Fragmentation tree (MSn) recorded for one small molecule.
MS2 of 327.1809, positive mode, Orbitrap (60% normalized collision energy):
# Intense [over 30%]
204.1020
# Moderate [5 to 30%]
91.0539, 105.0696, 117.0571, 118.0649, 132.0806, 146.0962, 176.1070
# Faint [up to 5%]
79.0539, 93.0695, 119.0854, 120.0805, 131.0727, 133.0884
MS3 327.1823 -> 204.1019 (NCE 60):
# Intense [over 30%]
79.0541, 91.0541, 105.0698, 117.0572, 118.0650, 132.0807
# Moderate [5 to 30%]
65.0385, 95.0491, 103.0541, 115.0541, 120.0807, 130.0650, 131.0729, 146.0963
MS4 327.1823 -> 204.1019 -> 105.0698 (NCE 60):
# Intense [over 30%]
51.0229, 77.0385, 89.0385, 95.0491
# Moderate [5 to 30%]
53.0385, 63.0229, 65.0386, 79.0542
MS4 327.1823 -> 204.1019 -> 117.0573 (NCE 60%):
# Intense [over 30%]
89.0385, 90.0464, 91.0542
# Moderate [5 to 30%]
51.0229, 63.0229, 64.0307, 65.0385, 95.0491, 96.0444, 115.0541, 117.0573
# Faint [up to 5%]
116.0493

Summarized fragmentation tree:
C18H23N4O2+ -(C6H9N3)-> C12H14NO2+ -(C4H7O2)-> C8H7N+
Ion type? [M+H-H2O]+
Which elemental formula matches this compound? C18H24N4O3
SMILES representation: Cc1cc(C(=O)NCC(O)c2ccnn2C)ccc1N1CCOCC1
